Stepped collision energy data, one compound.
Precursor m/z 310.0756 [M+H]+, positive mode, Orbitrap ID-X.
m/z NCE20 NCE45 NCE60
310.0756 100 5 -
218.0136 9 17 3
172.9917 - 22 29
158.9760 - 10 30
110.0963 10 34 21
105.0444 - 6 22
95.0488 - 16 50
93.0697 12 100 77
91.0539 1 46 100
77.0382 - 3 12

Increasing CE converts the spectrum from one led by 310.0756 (C16H18Cl2NO+) to one led by 91.0539 (C7H7+).
FRAGMENTS: 218.0136 C9H10Cl2NO+, 172.9917 C8H7Cl2+, 158.9760 C7H5Cl2+, 110.0963 C7H12N+, 95.0488 C6H7O+, 93.0697 C7H9+, 91.0539 C7H7+, 77.0382 C6H5+
FORMULA: C16H17Cl2NO
SMILES: O=C(CCc1ccc(Cl)cc1Cl)N1C2C=CCC1CC2
